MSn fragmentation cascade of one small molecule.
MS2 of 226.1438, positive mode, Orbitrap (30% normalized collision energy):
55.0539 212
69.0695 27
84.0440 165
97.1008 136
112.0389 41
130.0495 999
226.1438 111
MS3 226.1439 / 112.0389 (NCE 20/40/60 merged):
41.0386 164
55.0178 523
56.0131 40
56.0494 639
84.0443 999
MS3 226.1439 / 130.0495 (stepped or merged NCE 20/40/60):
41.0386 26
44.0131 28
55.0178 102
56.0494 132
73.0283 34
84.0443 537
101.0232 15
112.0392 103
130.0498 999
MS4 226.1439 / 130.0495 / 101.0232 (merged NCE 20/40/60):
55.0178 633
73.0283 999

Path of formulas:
C12H20NO3+, minus C7H14O gives C5H6NO2+
C12H20NO3+, minus C7H12 gives C5H8NO3+, minus CH3N gives C4H5O3+
- Adduct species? [M+H]+
- Formula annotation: C12H19NO3
- Deduced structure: O=C(O)C1CC(=O)N(C2CCCCCC2)C1
- Which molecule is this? 1-cycloheptyl-5-oxopyrrolidine-3-carboxylic acid
